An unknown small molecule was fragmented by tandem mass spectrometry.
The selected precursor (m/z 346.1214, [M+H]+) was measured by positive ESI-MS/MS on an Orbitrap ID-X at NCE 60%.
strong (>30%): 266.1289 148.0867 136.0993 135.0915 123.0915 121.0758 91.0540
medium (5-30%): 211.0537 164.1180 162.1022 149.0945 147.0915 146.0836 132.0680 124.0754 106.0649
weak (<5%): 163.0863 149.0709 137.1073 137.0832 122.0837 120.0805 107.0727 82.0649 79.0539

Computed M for [M+H]+: 346.1214 - 1.0073 = 345.1141
Of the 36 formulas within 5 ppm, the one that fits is C17H19N3O3S (-1.7 ppm, RDBE 10).
Major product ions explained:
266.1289 C16H16N3O+, loss of CH4O2S
147.0915 C9H11N2+, loss of C8H9NO3S
136.0993 C8H12N2+, loss of C9H8NO3S
135.0915 C8H11N2+, loss of C9H9NO3S
91.0540 C7H7+, loss of C10H13N3O3S; benzyl/tropylium
Taken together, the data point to Cc1cc2c(cc1NC(=O)Cc1ccccc1)N(C)S(=O)(=O)N2C (C17H19N3O3S).
